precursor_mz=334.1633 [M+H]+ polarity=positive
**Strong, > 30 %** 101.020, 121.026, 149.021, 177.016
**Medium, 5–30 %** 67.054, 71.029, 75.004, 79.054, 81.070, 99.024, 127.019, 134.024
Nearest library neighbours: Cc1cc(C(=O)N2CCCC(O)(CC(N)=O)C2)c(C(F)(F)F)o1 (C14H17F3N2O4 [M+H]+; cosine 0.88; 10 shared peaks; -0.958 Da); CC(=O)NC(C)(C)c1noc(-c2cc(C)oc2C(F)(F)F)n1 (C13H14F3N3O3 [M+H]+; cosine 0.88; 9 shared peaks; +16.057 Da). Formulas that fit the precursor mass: C16H22F3NO3 (+2.5 ppm), C11H23ClF3N5O (+5.1 ppm), C14H22ClF2N5 (+8.5 ppm), C11H21ClFN9 (-9.7 ppm); 40 CHNOPSFCl formulas within 10 ppm. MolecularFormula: C16H22F3NO3. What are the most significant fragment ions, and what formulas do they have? 177.016 C7H4F3O2+, 149.021 C6H4F3O+, 134.024 C7H4NO2+, 121.026 C5H4F3+, 101.020 C5H3F2+, 81.070 C6H9+, 79.054 C6H7+, 67.054 C5H7+. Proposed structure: CCC1(CC)C(NC(=O)c2cc(C)oc2C(F)(F)F)CC1OC. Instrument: Bruker timsTOF Pro 2. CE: 60 eV. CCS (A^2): 173.5.
